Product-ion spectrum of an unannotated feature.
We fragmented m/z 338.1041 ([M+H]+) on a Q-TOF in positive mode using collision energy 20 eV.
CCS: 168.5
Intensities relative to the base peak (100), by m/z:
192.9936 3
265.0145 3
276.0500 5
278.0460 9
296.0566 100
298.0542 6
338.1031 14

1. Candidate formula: C14H18F3NO3S
2. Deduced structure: C(F)(F)(F)c1cccc(S(=O)(=O)C(C)C(=O)N(C)C(C)C)c1
